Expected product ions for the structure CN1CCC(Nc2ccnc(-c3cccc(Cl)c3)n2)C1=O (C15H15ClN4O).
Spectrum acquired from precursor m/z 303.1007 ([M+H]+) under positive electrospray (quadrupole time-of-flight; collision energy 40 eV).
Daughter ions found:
• 95.0608; 5% "C5H7N2+"
• 98.0606; 6% "C5H8NO+"
• 138.0113; 6%
• 189.0223; 6% "C10H6ClN2+"
• 205.0534; 10%
• 206.0508; 4%
• 232.0642; 100% "C12H11ClN3+"
• 303.1023; 4% "C15H16ClN4O+"
Ion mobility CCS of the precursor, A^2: 173.8
